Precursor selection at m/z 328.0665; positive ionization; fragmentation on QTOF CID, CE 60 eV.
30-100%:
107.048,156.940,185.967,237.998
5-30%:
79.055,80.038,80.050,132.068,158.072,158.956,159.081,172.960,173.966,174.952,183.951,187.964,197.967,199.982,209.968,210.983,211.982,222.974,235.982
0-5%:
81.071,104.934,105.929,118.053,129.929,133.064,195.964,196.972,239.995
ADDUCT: [M+H]+
NEUTRAL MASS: 327.0582
FORMULA: C13H18BrN3O2
FRAGMENTS: 237.998 C9H9BrN3+; 185.967 C5H5BrN3+; 156.940 C4H2BrN2+
SMILES: CCOC(=O)CC1CCN(c2ncc(Br)cn2)CC1
